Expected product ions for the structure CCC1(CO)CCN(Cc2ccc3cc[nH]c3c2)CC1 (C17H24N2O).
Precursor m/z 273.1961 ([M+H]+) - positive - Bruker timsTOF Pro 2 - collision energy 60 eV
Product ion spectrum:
77.039[20] C6H5+
102.047[2]
103.055[23]
128.050[4] C9H6N+
130.066[100] C9H8N+
